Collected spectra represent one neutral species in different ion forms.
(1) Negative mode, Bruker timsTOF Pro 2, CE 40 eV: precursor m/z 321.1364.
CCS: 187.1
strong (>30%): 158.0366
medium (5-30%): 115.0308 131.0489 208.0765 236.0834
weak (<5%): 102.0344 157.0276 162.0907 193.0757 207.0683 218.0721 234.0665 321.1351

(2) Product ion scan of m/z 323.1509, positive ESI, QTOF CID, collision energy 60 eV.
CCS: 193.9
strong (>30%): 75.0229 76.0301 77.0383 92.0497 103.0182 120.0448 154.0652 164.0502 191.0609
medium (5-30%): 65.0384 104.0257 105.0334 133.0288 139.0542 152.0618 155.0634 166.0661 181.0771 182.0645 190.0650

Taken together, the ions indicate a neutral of 322.1437 from 321.1364 as [M-H]-, 322.1436 from 323.1509 as [M+H]+.
Formula	C18H18N4O2
Fragments	from the [M+H]+ precursor, 120.0448 C7H6NO+; 103.0182 C7H3O+; 92.0497 C6H6N+; 77.0383 C6H5+; 75.0229 C6H3+
Smiles	CCCNC(=O)c1cccc(C(=O)Nc2cccc3cn[nH]c23)c1
